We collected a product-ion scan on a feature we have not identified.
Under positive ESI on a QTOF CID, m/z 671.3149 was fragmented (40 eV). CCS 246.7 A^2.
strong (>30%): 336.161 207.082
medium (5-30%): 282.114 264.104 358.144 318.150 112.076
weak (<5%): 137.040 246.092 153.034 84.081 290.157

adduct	[2M+H]+
formula	C18H22FNO4
groups	carboxylic acid; amide; benzene ring; piperidine; aryl fluoride
smiles	O=C(O)C1CCCN(C(=O)c2ccc(F)c(COCC3CC3)c2)C1
name	1-{3-[(cyclopropylmethoxy)methyl]-4-fluorobenzoyl}piperidine-3-carboxylic acid
